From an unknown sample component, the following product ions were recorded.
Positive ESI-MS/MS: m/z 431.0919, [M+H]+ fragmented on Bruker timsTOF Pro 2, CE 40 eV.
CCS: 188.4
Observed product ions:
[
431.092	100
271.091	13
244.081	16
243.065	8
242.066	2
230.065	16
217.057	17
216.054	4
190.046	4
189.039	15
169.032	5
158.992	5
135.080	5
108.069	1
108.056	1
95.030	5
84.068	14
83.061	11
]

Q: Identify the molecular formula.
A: C16H14F4N6O2S
Q: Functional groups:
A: aniline nitrogen; sulfonamide; benzene ring; piperazine; trifluoromethyl; aryl fluoride
Q: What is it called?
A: 1-(3-fluorobenzenesulfonyl)-4-[3-(trifluoromethyl)-[1,2,4]triazolo[4,3-b]pyridazin-6-yl]piperazine
Q: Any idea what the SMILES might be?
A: c1ccc(F)cc1S(=O)(=O)N1CCN(c2ccc3nnc(C(F)(F)F)n3n2)CC1
